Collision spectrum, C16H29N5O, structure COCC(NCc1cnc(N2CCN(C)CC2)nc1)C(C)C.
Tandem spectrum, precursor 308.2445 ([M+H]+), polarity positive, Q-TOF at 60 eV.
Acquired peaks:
strong (>30%): 136.087 [C7H10N3+]
medium (5-30%): 122.072 [C6H8N3+] 134.072 [C7H8N3+] 78.035 [C5H4N+] 80.050 [C5H6N+] 95.062 [C5H7N2+] 107.060 96.056 108.055 [C5H6N3+] 106.053 [C6H6N2+] 149.095 119.061 [C7H7N2+] 162.106 176.108 89.080
